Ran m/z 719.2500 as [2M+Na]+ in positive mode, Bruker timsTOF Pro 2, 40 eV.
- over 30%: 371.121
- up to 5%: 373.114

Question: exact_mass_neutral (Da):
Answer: 348.1308
Question: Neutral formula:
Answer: C18H21FN2O2S
Question: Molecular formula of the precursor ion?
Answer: C36H42F2N4NaO4S2+
